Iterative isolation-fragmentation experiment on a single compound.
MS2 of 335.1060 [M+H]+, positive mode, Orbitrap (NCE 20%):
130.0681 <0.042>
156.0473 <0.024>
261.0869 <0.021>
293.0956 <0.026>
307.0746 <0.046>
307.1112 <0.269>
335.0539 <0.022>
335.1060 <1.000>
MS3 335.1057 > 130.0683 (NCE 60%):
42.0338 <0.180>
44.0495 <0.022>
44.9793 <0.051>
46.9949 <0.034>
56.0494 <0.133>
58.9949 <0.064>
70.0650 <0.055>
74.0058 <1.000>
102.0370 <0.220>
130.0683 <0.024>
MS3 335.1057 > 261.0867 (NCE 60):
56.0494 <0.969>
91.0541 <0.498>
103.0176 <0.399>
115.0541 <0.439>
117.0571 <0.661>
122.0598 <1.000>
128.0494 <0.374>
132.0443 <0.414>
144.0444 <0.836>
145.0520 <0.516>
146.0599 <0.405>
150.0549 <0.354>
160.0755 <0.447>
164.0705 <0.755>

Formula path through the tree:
C16H19N2O4S+ -(C10H7NO4)-> C6H12NS+
C16H19N2O4S+ -(C3H6S)-> C13H13N2O4+
{"formula": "C16H18N2O4S", "smiles": "COC(=O)c1ccc(N2C(=O)CC(N3CCSCC3)C2=O)cc1"}
